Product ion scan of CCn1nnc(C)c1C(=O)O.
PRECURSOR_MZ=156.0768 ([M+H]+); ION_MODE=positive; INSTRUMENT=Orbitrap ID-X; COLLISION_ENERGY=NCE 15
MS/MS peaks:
strong (>30%): 128.0453 [C4H6N3O2+] 156.0767 [C6H10N3O2+]
medium (5-30%): 110.0347 [C4H4N3O+]
weak (<5%): 83.0125
